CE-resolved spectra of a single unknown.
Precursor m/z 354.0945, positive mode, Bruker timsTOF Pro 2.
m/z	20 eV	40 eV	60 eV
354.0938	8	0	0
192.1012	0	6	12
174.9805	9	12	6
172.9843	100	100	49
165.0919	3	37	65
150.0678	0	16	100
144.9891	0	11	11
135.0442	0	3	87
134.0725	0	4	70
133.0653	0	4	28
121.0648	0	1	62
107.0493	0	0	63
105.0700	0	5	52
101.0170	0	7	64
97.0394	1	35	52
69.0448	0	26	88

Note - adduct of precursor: [M+H]+. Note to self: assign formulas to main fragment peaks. 192.1012 C11H14NO2+; 172.9843 C5H5N2OS2+; 165.0919 C10H13O2+; 144.9891 C4H5N2S2+; 135.0442 C8H7O2+; 133.0653 C9H9O+; 121.0648 C8H9O+; 107.0493 C7H7O+. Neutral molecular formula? C15H19N3O3S2. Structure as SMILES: c1(C)nnc(SCC(=O)NCCc2ccc(OC)c(OC)c2)s1.
